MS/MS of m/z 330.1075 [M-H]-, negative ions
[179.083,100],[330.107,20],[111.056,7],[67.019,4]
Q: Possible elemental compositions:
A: C15H20F2NO3P (-0.3 ppm), C14H16F3N3O3 (+1.2 ppm), C13H18FN3O6 (-9.6 ppm); 57 CHNOPSFCl formulas within 10 ppm
Q: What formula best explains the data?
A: C14H16F3N3O3
Q: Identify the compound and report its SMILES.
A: O=C(NC1(C(F)(F)F)CC1)N1CCN(C(=O)c2ccco2)CC1
Q: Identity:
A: 4-(furan-2-carbonyl)-N-[1-(trifluoromethyl)cyclopropyl]piperazine-1-carboxamide
Q: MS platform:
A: Bruker timsTOF Pro 2
Q: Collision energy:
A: 20/40/60 eV combined
Q: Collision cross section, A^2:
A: 174.8
